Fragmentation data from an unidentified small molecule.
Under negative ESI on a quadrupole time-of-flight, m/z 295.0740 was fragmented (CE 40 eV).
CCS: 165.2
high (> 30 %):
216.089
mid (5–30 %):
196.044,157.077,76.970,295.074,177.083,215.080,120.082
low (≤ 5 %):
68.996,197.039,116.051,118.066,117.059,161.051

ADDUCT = [M-H]-
FORMULA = C11H15F3N2O2S
SMILES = CC(NCC(F)(F)F)c1cccc(NS(C)(=O)=O)c1
